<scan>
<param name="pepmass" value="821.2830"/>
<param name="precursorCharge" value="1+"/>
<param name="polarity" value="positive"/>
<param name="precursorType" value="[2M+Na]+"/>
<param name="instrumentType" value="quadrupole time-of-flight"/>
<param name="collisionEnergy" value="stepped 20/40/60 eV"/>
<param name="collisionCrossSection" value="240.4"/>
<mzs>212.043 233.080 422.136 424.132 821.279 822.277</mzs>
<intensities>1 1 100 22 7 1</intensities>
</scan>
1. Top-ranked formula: C20H22ClN5O2
2. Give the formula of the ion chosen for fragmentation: C40H44Cl2N10NaO4+
3. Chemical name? 6-{2-[4-(2-chlorophenyl)-1,4-diazepan-1-yl]-2-oxoethyl}-5-methyl-4H,7H-pyrazolo[1,5-a]pyrimidin-7-one
4. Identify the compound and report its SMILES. Cc1[nH]c2ccnn2c(=O)c1CC(=O)N1CCCN(c2ccccc2Cl)CC1
